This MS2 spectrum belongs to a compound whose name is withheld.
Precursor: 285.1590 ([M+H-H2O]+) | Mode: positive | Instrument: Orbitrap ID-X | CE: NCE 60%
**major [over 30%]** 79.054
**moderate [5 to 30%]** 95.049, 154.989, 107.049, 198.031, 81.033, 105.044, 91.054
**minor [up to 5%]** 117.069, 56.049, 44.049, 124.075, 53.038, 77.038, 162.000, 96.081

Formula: C17H22N2O3
Smiles: O=C(NCCCc1ccccc1)NCCC(O)c1ccoc1
